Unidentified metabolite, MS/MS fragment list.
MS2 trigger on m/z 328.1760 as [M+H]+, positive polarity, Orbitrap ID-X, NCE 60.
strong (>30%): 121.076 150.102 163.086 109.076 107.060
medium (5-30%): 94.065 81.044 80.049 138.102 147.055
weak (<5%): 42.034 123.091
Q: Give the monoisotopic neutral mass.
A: 327.1695
Q: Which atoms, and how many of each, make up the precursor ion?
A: C17H22N5O2+
Q: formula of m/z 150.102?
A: C8H12N3+
Q: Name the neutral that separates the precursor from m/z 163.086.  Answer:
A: C8H11N3O
Q: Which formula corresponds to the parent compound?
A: C17H21N5O2
Q: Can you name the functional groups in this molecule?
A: amide, tertiary amine, benzene ring, pyrazole
Q: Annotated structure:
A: CC(=O)Nc1cccc(NC(=O)CN2Cc3cn[nH]c3C(C)C2)c1
